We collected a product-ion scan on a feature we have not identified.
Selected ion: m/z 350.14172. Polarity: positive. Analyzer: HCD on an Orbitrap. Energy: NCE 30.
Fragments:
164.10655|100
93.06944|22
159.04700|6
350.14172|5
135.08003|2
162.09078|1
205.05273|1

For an [M+H]+ ion, the uncharged species has mass 350.14172 - 1.0073 = 349.1344 Da.
Elemental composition C18H23NO4S (-1.0 ppm, RDBE 8), picked from 34 formulas within 5 ppm.
Assigned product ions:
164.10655 C10H14NO+, loss of C8H10O3S
159.04700 C7H11O2S+, loss of C11H13NO2
93.06944 C7H9+, loss of C11H15NO4S
Fragment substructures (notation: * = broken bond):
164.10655 *N1CCc2c(cccc2OC)C1
159.04700 *C1CC12CCS(=O)(=O)CC2
Assigned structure COc1cccc2c1CCN(C(=O)C1CC13CCS(=O)(=O)CC3)C2; molecular formula C18H23NO4S.
